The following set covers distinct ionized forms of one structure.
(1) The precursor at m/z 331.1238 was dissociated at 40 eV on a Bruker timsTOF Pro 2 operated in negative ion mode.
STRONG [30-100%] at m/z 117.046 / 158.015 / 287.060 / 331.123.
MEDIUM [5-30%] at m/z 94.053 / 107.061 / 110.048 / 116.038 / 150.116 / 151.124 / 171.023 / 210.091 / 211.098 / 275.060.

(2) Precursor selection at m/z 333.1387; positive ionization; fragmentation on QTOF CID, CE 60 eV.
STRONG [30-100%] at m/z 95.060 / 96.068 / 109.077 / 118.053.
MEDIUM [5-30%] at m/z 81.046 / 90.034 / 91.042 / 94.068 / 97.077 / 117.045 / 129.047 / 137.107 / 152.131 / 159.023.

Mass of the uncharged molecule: 332.1311 from 331.1238 as [M-H]-, 332.1314 from 333.1387 as [M+H]+.
FORMULA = C16H20N4O2S
FRAGMENTS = from the [M-H]- precursor, 287.060 C13H11N4O2S-; 171.023 C6H7N2O2S-; 158.015 C5H6N2O2S-; 117.046 C7H5N2-; 94.053 C5H6N2-
SMILES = Cc1nn(CC(C)C)c(C)c1S(=O)(=O)Nc1ccccc1C#N
